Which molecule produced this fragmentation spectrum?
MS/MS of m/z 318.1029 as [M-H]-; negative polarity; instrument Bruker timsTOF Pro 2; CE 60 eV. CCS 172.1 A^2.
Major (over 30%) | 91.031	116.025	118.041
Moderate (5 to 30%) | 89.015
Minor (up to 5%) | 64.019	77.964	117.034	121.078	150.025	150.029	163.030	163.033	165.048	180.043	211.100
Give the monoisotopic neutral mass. 319.1103
Identify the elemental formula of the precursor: C14H16N5O2S-
Fragment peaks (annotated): 118.041 C6H4N3-; 116.025 C6H2N3-; 91.031 C5H3N2-; 89.015 C5HN2-
m/z 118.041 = C6H4N3-
Neutral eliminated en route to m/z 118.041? C8H12N2O2S
Empirical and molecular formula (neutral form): C14H17N5O2S
Degree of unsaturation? 9
Please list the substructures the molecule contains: nitrile; sulfonamide; pyridine; pyrazole
2D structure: n1c(CC)c(S(=O)(=O)Nc2cc(C#N)ccn2)c(CC)n1C
